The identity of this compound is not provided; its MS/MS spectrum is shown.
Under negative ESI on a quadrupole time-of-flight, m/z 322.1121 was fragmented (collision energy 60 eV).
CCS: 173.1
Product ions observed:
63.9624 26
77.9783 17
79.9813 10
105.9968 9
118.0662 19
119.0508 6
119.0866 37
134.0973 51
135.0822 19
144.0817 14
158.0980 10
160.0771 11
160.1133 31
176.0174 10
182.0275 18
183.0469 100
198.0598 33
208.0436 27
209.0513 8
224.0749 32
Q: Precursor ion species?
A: [M-H]-
Q: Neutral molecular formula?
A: C16H21NO4S
Q: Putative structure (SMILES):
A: CC(C)c1cccc(S(=O)(=O)N2C3CCC2C(C(=O)O)C3)c1
Q: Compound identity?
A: 7-[3-(propan-2-yl)benzenesulfonyl]-7-azabicyclo[2.2.1]heptane-2-carboxylic acid
